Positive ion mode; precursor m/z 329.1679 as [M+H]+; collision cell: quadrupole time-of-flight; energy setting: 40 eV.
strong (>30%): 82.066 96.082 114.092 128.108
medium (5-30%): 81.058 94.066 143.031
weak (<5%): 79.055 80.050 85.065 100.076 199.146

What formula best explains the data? C16H22F2N2O3. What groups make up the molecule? amide; methoxy; tertiary amine; benzene ring; pyrrolidine; aryl fluoride. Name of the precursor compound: 2-(2,4-difluorophenoxy)-N-{[(2S,4S)-4-methoxy-1-methylpyrrolidin-2-yl]methyl}-N-methylacetamide. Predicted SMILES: COC1CC(CN(C)C(=O)COc2ccc(F)cc2F)N(C)C1.
